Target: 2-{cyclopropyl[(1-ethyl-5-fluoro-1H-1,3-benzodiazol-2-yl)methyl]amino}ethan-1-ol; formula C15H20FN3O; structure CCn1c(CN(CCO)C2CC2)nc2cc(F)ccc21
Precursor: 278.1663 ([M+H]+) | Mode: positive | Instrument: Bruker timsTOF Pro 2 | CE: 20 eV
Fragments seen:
"ProductMz","RA","annotation"
"114.092","90","C6H12NO+"
"165.083","51","C9H10FN2+"
"177.083","999","C10H10FN2+"
"220.125","67","C12H15FN3+"
"278.166","189","C15H21FN3O+"
